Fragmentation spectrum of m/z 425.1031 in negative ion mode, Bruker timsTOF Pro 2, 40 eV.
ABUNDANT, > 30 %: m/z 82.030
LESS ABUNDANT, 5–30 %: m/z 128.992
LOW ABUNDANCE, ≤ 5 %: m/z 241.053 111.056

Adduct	[M+HCOO]-
Neutral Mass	380.1051
Formula	C17H18ClFN4O3
Precursor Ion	C18H19ClFN4O5-
Rdbe	10
Smiles	Cc1cc(CNC(=O)N2CCN(C(=O)c3ccc(F)cc3Cl)CC2)no1
Name	4-(2-chloro-4-fluorobenzoyl)-N-[(5-methyl-1,2-oxazol-3-yl)methyl]piperazine-1-carboxamide
